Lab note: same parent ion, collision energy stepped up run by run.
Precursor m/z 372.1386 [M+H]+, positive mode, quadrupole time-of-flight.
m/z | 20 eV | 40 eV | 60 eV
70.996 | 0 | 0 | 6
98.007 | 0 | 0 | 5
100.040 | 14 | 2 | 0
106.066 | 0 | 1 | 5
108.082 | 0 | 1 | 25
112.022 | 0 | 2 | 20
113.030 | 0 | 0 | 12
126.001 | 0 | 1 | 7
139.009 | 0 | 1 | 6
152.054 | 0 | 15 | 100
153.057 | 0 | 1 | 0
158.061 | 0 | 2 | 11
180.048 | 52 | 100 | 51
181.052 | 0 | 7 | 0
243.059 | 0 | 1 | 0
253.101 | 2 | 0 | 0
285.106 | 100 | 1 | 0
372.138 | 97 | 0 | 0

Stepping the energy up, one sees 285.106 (C16H17N2OS+) lose its lead to 152.054 (C8H10NS+).
fragments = 285.106 C16H17N2OS+, 180.048 C9H10NOS+, 158.061 C10H8NO+, 152.054 C8H10NS+, 113.030 C5H7NS+, 112.022 C5H6NS+, 108.082 C7H10N+, 100.040 C4H6NO2+
formula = C19H21N3O3S
smiles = Cc1nc(CC2CC2)sc1C(=O)Nc1ccc(CN2CCOC2=O)cc1
